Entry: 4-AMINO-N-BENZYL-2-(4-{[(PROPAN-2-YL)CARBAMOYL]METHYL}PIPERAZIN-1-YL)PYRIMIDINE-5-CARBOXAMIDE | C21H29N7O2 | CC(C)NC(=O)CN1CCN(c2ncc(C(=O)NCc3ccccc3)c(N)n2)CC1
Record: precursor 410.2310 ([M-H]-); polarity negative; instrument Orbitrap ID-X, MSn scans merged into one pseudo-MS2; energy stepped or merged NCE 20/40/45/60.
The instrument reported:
41.0144	120	CHN2-
67.0300	463	C3H3N2-
92.0254	77	C4H2N3-
109.0516	477	C4H5N4-
135.0673	320	C6H7N4-
139.0387	118
141.1027	96	C7H13N2O-
152.0465	74
154.0619	246
192.1247	57	C9H14N5-
200.0820	76
208.1193	59	C9H14N5O-
223.1196	517
277.1775	261	C13H21N6O-
410.2304	999	C21H28N7O2-
